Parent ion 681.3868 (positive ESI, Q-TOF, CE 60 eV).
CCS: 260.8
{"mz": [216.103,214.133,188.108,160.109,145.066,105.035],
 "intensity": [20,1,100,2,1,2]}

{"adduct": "[2M+H]+", "formula": "C19H24N4O2", "precursor_ion": "C38H49N8O4+", "fragments": "216.103 C13H14NO2+; 188.108 C12H14NO+", "groups": "amide, lactam, benzene ring, pyrazole", "smiles": "c1ccccc1C(C(=O)Nc1cnn(C(C)C)c1)N1CCCCC1=O", "name": "2-(2-oxopiperidin-1-yl)-2-phenyl-N-[1-(propan-2-yl)-1H-pyrazol-4-yl]acetamide"}
